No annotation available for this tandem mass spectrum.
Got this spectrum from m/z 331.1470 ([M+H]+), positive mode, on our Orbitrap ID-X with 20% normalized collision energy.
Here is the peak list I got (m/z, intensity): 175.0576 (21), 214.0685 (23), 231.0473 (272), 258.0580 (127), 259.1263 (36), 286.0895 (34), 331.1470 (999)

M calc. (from [M+H]+): 331.1470 - 1.0073 = 330.1397 Da
Tolerance 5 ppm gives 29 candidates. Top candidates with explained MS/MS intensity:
C10H18N8O5 -0.9 ppm, 100%
C18H22N2O2S -1.4 ppm, 100%
C12H21F3N2O5 -1.6 ppm, 100%
The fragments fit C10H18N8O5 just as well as C18H22N2O2S, but the true formula is C18H22N2O2S (-1.4 ppm, RDBE 9).
Key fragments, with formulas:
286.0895 C16H16NO2S+, loss of dimethylamine or ethylamine (C2H7N)
259.1263 C15H19N2S+, loss of C3H4O2
258.0580 C14H12NO2S+, loss of C4H11N
231.0473 C13H11O2S+, loss of C5H12N2
Bond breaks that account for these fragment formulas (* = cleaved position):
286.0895 *CCC(C#N)(C(=O)OCC)c1csc2ccc(C)cc12
259.1263 *C(C#N)(CCN(C)C)c1csc2ccc(C)cc12
258.0580 *C(C#N)(C(=O)OCC)c1csc2ccc(C)cc12
231.0473 *C(*)(C(=O)OCC)c1csc2ccc(C)cc12
Record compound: ethyl 2-cyano-4-(dimethylamino)-2-(5-methyl-1-benzothien-3-yl)butanoate [C18H22N2O2S] CCOC(=O)C(C#N)(CCN(C)C)c1csc2ccc(C)cc12
